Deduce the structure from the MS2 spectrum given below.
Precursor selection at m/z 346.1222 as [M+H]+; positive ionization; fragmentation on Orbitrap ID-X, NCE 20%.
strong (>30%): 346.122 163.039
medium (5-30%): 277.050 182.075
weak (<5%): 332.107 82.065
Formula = C17H19N3O3S
Smiles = c1cc(C(=O)N2CCC(c3nnc(C)s3)CC2)ccc1C(=O)OC
